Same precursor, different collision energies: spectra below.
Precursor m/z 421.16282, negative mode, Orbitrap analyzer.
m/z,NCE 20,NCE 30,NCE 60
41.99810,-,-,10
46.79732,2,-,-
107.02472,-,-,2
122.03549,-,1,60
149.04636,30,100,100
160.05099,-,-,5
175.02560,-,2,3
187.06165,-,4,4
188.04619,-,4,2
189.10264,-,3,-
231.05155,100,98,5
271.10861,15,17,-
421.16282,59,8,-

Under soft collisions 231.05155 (C10H7N4O3-) leads; under hard collisions 149.04636 (C6H5N4O-) leads.
ADDUCT	[M-H]-
FRAGMENTS	271.10861 C15H15N2O3-; 231.05155 C10H7N4O3-; 149.04636 C6H5N4O-; 41.99810 CNO-
FORMULA	C21H22N6O4
SMILES	Cc1ccc(N2CCN(C(=O)CCC(=O)Nc3ccc4[nH]c(=O)[nH]c4n3)CC2=O)cc1
